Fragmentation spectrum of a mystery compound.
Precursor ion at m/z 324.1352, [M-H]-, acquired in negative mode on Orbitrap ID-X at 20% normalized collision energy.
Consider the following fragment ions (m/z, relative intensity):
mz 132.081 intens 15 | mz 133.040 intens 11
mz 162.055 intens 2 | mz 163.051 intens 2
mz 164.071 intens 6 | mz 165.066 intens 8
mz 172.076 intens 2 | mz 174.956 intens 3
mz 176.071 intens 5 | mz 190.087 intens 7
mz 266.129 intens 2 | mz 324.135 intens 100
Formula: C18H19N3O3
Smiles: O=C(NCc1ccccn1)C1COCC(=O)N1Cc1ccccc1
